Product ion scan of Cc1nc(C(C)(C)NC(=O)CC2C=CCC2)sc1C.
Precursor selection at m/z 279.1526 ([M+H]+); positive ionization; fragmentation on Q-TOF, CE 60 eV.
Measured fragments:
strong (>30%): 87.026 114.037 [C5H8NS+] 154.069 [C8H12NS+]
medium (5-30%): 70.995 85.011 86.018 126.037 138.038 [C7H8NS+] 156.065
weak (<5%): 67.055 [C5H7+] 139.045 [C7H9NS+]
Collision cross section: 165.2
